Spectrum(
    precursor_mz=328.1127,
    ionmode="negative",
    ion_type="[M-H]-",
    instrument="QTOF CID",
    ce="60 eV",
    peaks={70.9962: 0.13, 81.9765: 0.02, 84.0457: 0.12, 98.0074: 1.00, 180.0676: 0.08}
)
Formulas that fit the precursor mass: C17H19N3O2S (+0.5 ppm), C12H20ClN7S (+3.1 ppm), C13H15N9S (+8.7 ppm), C12H17ClFN7O (+9.9 ppm); 54 CHNOPSFCl formulas within 10 ppm. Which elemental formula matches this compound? C17H19N3O2S. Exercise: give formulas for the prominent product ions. 98.0074 C4H4NS-, 84.0457 C4H6NO-. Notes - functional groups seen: amide, lactam, benzene ring, thiazole. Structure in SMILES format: Cc1csc(CNC(=O)c2cccc(CN3CCCC3=O)c2)n1.
